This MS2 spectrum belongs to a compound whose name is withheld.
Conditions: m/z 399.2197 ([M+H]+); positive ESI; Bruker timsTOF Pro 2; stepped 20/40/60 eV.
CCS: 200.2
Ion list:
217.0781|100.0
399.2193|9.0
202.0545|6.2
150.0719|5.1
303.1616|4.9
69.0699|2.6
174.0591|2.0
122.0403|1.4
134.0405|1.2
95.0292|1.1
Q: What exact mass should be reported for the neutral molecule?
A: 398.2118
Q: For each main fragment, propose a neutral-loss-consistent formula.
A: 303.1616 C16H20FN4O+; 217.0781 C12H10FN2O+; 202.0545 C11H7FN2O+
Q: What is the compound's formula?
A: C22H27FN4O2
Q: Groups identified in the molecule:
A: amide, benzene ring, piperazine, pyrazole, aryl fluoride
Q: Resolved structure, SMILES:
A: CCc1c(C(=O)N2CCN(C(=O)C3CCCC3)CC2)cnn1-c1ccc(F)cc1
